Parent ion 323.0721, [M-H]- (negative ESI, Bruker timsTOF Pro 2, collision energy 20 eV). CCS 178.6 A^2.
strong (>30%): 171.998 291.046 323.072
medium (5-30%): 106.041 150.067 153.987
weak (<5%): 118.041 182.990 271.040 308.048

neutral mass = 324.0789
precursor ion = C14H13ClFN4O2-
fragments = 291.046 C13H9ClFN4O-, 171.998 C7H4ClFNO-, 153.987 C7H2ClFN-, 150.067 C7H8N3O-, 106.041 C5H4N3-
neutral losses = CH4O (methanol) to 291.046
formula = C14H14ClFN4O2
rdbe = 9
groups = amide; methoxy; benzene ring; pyrrolidine; aryl fluoride; aryl chloride
smiles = COC1CC(c2ncn[nH]2)N(C(=O)c2cc(F)cc(Cl)c2)C1
